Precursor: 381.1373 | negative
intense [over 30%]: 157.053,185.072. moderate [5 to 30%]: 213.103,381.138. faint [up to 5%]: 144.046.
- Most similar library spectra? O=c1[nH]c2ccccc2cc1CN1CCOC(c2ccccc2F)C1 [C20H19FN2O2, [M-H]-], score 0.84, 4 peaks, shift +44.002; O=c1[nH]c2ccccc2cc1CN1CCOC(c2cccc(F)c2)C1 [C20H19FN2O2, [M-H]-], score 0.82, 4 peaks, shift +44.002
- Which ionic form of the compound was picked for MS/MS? [M-H]-
- What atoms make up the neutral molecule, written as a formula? C22H23ClN2O2
- Degrees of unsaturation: 12
- Structural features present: tertiary amine, benzene ring, pyridine, morpholine, aryl chloride
- Structure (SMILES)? CC1(C)COC(c2ccccc2Cl)CN1Cc1cc2ccccc2[nH]c1=O
- MS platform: Bruker timsTOF Pro 2
- Which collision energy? 40 eV
- Collision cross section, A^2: 193.2
